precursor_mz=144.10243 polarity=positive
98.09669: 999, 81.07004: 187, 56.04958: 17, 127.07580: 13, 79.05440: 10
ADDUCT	[M+H]+
FORMULA	C7H13NO2
CLASS	Organic acids and derivatives > Carboxylic acids and derivatives
SMILES	C1CCCC(N)(C(=O)O)C1
INSTRUMENT	Orbitrap ID-X
COLLISION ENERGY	NCE 30%
